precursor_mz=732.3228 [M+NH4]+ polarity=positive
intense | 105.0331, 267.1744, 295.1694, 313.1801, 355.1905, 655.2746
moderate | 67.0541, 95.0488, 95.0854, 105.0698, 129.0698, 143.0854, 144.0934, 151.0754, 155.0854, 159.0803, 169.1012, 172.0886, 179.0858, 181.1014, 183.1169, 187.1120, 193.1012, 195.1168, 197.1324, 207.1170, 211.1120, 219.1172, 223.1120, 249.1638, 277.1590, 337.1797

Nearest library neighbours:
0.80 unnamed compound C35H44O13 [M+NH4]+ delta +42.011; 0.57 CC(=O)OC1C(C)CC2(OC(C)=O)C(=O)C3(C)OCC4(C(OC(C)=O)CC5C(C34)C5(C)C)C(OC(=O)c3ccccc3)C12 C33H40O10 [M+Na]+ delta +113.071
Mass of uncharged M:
714.2888
Neutral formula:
C37H46O14
Give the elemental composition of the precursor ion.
C37H50NO14+
Note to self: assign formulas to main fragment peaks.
655.2746 C35H43O12+; 129.0698 C10H9+; 105.0331 C7H5O+
Class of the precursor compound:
Hexacarboxylic acids and derivatives
NP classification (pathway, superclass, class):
Terpenoids; Diterpenoids
Proposed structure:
c1(C(=O)OC2C(C)CC3(O)C2C(OC(=O)COC(C)=O)C2(OC(C)=O)CC4C(=O)C(C)(C)CC4C(C)(C3OC(C)=O)C2OC(C)=O)ccccc1
From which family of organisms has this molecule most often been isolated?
Euphorbiaceae
Which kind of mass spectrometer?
Orbitrap ID-X, MSn scans merged into one pseudo-MS2
Collision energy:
merged NCE 15/20/40/60
